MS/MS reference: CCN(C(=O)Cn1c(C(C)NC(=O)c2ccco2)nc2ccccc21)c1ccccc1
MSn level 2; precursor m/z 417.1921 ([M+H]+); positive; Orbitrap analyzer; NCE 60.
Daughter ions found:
strong (>30%): 91.0540 106.0650 134.0962 157.0758 162.0911 306.1599
medium (5-30%): 95.0126 120.0806 134.0599 145.0758 185.0708
weak (<5%): 159.0915
